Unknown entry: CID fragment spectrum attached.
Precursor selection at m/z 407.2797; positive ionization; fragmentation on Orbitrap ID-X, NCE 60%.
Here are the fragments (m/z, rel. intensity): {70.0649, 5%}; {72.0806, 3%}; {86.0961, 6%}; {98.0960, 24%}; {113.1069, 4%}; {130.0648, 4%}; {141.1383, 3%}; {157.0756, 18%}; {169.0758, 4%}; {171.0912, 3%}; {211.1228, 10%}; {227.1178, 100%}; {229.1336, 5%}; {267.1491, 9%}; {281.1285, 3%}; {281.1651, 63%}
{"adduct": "[M+H]+", "precursor_ion": "C25H35N4O+", "formula": "C25H34N4O", "rdbe": "11", "smiles": "CC(C)N1CCN(CC#CCOC2CCN(c3ccnc4ccccc34)CC2)CC1", "name": "4-[4-({4-[4-(propan-2-yl)piperazin-1-yl]but-2-yn-1-yl}oxy)piperidin-1-yl]quinoline"}
